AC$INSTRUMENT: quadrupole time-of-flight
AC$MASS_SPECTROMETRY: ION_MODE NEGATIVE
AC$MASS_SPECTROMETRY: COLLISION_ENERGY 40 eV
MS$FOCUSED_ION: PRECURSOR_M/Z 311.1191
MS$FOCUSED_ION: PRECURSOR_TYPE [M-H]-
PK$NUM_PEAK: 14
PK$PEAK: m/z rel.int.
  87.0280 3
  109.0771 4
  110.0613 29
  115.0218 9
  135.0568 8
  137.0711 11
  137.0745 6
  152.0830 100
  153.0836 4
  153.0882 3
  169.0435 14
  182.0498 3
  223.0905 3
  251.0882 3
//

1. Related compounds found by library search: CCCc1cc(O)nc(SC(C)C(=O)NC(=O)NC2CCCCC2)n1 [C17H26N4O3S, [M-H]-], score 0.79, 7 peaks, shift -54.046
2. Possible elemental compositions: C14H26Cl2O3 (+1.5 ppm), C13H20N4O3S (+2.5 ppm), C11H22FN2O5P (+4.3 ppm), C11H17FN8S (-5.5 ppm), C13H20F4N2S (-6.3 ppm); 40 CHNOPSFCl formulas within 10 ppm
3. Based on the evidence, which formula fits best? C13H20N4O3S
4. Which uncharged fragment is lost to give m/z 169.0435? C6H10N2O2
5. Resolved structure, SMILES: CCCc1cc(O)nc(SC(C(=O)NC(N)=O)C(C)C)n1
